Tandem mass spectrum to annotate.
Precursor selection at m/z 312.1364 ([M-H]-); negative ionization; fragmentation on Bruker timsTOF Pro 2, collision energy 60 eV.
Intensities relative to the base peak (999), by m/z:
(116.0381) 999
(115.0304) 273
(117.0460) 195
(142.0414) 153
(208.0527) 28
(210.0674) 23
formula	C17H19N3O3
groups	amide; methoxy; benzene ring; furan; imidazole
smiles	CCc1ccc(C(COC)NC(=O)c2ccc3[nH]cnc3c2)o1
